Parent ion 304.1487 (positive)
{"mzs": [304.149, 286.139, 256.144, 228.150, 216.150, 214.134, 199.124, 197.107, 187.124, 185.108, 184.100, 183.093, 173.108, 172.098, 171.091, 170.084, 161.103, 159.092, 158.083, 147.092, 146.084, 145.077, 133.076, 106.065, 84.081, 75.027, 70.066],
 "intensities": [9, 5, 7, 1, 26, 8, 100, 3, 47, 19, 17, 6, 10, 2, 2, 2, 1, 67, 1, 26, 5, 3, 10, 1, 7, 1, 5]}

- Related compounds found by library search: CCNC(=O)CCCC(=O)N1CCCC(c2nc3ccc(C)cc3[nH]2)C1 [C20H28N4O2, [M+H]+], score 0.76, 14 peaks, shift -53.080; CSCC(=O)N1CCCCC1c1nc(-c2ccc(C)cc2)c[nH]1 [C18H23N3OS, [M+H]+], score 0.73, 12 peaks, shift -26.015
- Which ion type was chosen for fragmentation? [M+H]+
- Write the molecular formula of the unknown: C16H21N3OS
- Best-matching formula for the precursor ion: C16H22N3OS+
- What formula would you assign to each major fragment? 216.150 C13H18N3+; 199.124 C13H15N2+; 187.124 C12H15N2+; 159.092 C10H11N2+; 147.092 C9H11N2+
- What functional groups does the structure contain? amide; thioether; benzene ring; piperidine; imidazole
- Proposed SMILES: c12ccc(C)cc1nc(C1CCCN(C(=O)CSC)C1)[nH]2
- Instrument: Bruker timsTOF Pro 2
- Collision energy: 40 eV
- Collision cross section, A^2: 169.0
